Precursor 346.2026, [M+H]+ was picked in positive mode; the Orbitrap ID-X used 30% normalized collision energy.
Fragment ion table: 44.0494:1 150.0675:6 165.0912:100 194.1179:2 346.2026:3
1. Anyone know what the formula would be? C20H27NO4
2. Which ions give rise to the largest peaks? 165.0912 C10H13O2+; 150.0675 C9H10O2+
3. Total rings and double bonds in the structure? 8
4. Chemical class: Methoxybenzenes
5. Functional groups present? alcohol; methoxy; secondary amine; benzene ring
6. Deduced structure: COc1ccc(CCNCC(O)COc2cccc(C)c2)cc1OC
7. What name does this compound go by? Bevantolol
